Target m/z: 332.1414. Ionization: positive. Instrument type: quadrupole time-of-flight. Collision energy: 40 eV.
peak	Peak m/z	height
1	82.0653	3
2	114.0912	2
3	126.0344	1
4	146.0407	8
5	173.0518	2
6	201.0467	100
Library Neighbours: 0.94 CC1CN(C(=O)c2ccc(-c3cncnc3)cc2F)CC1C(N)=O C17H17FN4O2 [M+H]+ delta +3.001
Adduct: [M+H]+
Candidate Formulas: C17H18FN3O3 (+2.7 ppm), C13H22F4NO2P (+5.1 ppm), C15H18ClN7 (+8.8 ppm); 55 CHNOPSFCl formulas within 10 ppm
Formula: C17H18FN3O3
Fragments: 201.0467 C11H6FN2O+; 146.0407 C9H5FN+; 82.0653 C5H8N+
Groups: amide; alcohol; methoxy; benzene ring; pyrrolidine; pyrimidine; aryl fluoride
Smiles: COC1CC(CO)N(C(=O)c2ccc(-c3cncnc3)cc2F)C1
